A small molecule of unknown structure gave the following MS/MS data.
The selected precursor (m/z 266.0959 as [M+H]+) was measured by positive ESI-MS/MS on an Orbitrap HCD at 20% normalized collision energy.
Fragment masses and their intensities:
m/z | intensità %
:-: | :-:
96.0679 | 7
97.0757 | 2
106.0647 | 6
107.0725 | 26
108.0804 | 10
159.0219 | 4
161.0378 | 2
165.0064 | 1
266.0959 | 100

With [M+H]+ as the ion type, we get M = 266.0959 - 1.0073 = 265.0886.
Formula: C12H15N3O2S, +0.5 ppm, RDBE 7 (one of 11 candidates at 5 ppm).
Reading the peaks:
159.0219 C5H7N2O2S+, loss of C7H9N
108.0804 C7H10N+, loss of C5H6N2O2S
107.0725 C7H9N+, loss of C5H7N2O2S
106.0647 C7H8N+, loss of C5H8N2O2S
96.0679 C5H8N2+, loss of C7H8NO2S
Likely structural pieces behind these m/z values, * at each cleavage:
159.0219 *S(=O)(=O)c1c(C)n[nH]c1C
108.0804 *N(C)c1ccccc1
107.0725 *N(C)c1ccccc1
106.0647 *N(C)c1ccccc1
Note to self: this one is CN(c1ccccc1)S(=O)(=O)c1c(C)n[nH]c1C, C12H15N3O2S.
